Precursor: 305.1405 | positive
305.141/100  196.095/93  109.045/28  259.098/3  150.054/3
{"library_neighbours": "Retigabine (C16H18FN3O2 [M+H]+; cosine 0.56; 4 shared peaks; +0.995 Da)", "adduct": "[M+H]+", "formula": "C15H17FN4O2", "diagnostic_ions": "109.045 = fluorobenzyl", "class": "Benzenoids > Benzene and substituted derivatives > Benzylamines", "smiles": "CCOC(=O)Nc1ccc(NCc2ccc(F)cc2)nc1N", "name": "Flupirtine", "instrument": "Orbitrap ID-X", "collision_energy": "NCE 15"}
